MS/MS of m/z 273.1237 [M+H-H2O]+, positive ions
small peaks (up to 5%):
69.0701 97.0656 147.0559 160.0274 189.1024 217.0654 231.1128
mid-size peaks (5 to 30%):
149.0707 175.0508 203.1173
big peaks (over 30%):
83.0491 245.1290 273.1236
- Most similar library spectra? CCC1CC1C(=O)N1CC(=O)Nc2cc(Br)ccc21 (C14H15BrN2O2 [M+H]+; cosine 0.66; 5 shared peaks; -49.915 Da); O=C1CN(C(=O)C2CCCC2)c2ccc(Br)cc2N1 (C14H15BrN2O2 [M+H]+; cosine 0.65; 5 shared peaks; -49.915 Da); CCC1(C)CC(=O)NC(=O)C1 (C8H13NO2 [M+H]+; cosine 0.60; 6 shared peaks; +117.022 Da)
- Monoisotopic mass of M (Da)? 290.1267
- Which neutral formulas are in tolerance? C15H24ClFS (-0.5 ppm), C15H18N2O4 (+1.1 ppm), C8H15F5N6 (-2.9 ppm); 28 CHNOPSFCl formulas within 10 ppm
- Elemental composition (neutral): C15H18N2O4
- What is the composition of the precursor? C15H17N2O3+
- What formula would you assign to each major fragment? 245.1290 C14H17N2O2+, 175.0508 C9H7N2O2+, 83.0491 C5H7O+
- Predicted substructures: carboxylic acid; amide; methoxy; nitrile; benzene ring
- Please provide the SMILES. OC(=O)CC(C)(C)CC(=O)Nc1cc(C#N)ccc1OC
- Instrument: Bruker timsTOF Pro 2
- Which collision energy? 20 eV
- CCS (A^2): 167.8
